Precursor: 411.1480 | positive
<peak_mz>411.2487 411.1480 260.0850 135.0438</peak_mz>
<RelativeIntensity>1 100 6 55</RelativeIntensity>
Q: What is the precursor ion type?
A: [M+H]+
Q: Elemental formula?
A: C21H22N4O3S
Q: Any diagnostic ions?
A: 135.0438 = methylenedioxybenzyl or methoxybenzoyl
Q: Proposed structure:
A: CCn1c(CNC(=O)c2ccc(OC)cc2)nnc1SCC(=O)c1ccccc1
Q: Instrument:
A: Orbitrap ID-X
Q: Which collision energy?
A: NCE 20%
